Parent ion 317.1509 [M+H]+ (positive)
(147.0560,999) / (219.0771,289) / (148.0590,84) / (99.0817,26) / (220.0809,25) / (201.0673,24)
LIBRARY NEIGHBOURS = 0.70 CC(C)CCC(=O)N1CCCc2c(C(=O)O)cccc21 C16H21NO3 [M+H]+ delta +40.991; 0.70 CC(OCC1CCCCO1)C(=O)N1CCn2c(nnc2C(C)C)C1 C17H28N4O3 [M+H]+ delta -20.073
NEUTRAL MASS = 316.1423
CANDIDATE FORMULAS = C8H22FN6O4P (+3.8 ppm), C17H20N2O4 (+4.2 ppm), C17H20F4O (-4.4 ppm); 45 CHNOPSFCl formulas within 10 ppm
FORMULA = C17H20N2O4
FRAGMENTS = 219.0771 C11H11N2O3+; 147.0560 C8H7N2O+
GROUPS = ester, methoxy, benzene ring, pyrimidine
SMILES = COC1CCCC1OC(=O)CCn1cnc2ccccc2c1=O
NAME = 2-methoxycyclopentyl 3-(4-oxo-3,4-dihydroquinazolin-3-yl)propanoate
INSTRUMENT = Bruker timsTOF Pro 2
COLLISION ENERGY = 40 eV
CCS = 172.7
